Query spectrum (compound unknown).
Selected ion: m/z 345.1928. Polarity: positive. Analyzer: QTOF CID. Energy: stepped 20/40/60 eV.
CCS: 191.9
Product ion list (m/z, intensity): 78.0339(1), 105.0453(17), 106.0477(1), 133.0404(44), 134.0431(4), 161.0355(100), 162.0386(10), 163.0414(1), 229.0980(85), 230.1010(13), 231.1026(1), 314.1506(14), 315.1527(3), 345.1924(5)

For [M+H]+ the neutral molecule weighs 345.1928 - 1.0073 = 344.1855.
10 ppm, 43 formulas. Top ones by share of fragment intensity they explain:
C11H24N10OS 0.0 ppm, 93%
C13H27F3N4OS -0.7 ppm, 70%
C18H24N4O3 +2.0 ppm, 91%
C13H25ClN8O +4.5 ppm, 74%
C13H22F2N8O -8.5 ppm, 87%
Fragment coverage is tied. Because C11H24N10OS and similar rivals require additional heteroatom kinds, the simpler C18H24N4O3 is chosen (+2.0 ppm; RDBE 9).
Going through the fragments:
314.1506 C17H20N3O3+, loss of methylamine (CH5N)
229.0980 C13H13N2O2+, loss of C5H12N2O
161.0355 C8H5N2O2+, loss of C10H20N2O
133.0404 C7H5N2O+, loss of C11H20N2O2
105.0453 C6H5N2+, loss of C12H20N2O3
Fragments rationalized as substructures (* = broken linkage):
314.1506 *C(=O)CCN(C)C(=O)c1ccc2c(c1)[nH]c(=O)n2C1CCCC1
229.0980 *C(=O)c1ccc2c(c1)[nH]c(=O)n2C1CCCC1
161.0355 *C(=O)c1ccc2c(c1)[nH]c(=O)n2*
133.0404 *c1ccc2c(c1)[nH]c(=O)n2*
Output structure CNC(=O)CCN(C)C(=O)c1ccc2c(c1)[nH]c(=O)n2C1CCCC1, formula C18H24N4O3.
